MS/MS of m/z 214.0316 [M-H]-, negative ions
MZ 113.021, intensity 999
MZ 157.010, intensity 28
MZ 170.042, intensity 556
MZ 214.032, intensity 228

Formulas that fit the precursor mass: C4H8ClF2N5O (+1.5 ppm), C6H12Cl2FN3 (-1.6 ppm), C9H7F2NO3 (-2.4 ppm), C6H14ClNO3S (+2.7 ppm), C5H14NO4PS (+3.5 ppm); 8 CHNOPSFCl formulas within 5 ppm. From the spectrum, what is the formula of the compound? C9H7F2NO3. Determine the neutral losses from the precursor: CO2 (carbon dioxide) to 170.042. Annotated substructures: carboxylic acid; amide; benzene ring; aryl fluoride. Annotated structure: O=C(O)CNC(=O)c1ccc(F)c(F)c1. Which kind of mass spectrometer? Orbitrap ID-X. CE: 20% (normalized).
